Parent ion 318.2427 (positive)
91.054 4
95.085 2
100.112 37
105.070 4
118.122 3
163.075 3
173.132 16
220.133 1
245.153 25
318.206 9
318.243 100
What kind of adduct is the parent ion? [M+H]+. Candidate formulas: C20H31NO2 (-0.2 ppm), C13H31N7S (-2.3 ppm), C15H32ClN5 (+2.5 ppm), C13H28FN7O (+4.7 ppm); 5 CHNOPSFCl formulas within 5 ppm. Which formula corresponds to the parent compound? C20H31NO2. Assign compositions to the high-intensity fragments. 245.153 C16H21O2+; 173.132 C13H17+; 163.075 C10H11O2+; 105.070 C8H9+; 100.112 C6H14N+; 91.054 C7H7+. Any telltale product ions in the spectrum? 91.054 = benzyl/tropylium. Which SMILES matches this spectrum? c1ccc(C(C(=O)OCCN(CC)CC)C2CCCCC2)cc1. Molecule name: drofenine. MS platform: Orbitrap ID-X. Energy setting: NCE 20%.
